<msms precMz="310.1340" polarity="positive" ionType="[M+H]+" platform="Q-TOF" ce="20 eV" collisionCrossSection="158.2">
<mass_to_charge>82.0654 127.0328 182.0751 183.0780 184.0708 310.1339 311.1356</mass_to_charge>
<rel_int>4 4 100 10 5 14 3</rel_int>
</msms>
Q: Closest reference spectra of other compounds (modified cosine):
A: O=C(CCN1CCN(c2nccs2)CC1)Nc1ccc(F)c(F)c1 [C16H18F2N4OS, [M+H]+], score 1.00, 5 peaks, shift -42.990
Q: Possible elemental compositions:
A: C13H16F5N3 (+0.9 ppm), C13H19N5O2S (+2.5 ppm), C12H21ClFN3O3 (+3.8 ppm), C10H17F2N5O4 (+6.0 ppm), C14H20N3O3P (+8.1 ppm); 34 CHNOPSFCl formulas within 10 ppm
Q: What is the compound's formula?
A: C13H19N5O2S
Q: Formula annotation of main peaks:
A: 182.0751 C8H12N3S+, 127.0328 C5H7N2S+, 82.0654 C5H8N+
Q: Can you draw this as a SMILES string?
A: COCCc1noc(CN2CCN(c3nccs3)CC2)n1
